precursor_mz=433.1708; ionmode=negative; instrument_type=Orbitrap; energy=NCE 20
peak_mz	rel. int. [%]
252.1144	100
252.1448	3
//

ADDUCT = [M-H]-
NEUTRAL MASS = 434.1776
FORMULA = C24H26N4O2S
PRECURSOR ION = C24H25N4O2S-
FRAGMENTS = 252.1144 C15H14N3O-
SMILES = CC(C)c1ccc(-c2cc3c(=O)n(CCC(=O)NCCc4cccs4)ccn3n2)cc1
